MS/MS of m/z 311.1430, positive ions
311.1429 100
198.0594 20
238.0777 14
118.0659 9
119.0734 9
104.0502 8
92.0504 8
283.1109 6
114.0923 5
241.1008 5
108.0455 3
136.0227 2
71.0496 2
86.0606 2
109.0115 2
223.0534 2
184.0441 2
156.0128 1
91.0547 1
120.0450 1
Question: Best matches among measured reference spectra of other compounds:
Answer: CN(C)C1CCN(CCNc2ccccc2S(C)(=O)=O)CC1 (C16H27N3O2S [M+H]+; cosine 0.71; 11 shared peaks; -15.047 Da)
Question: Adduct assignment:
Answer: [M+H]+
Question: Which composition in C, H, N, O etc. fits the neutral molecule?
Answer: C15H22N2O3S
Question: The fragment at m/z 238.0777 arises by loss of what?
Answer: C4H9O
Question: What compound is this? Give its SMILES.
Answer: CS(=O)(=O)c1ccccc1N1CCN(C2CCOC2)CC1
Question: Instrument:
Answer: Bruker timsTOF Pro 2
Question: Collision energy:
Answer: stepped 20/40/60 eV
Question: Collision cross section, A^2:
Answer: 162.7
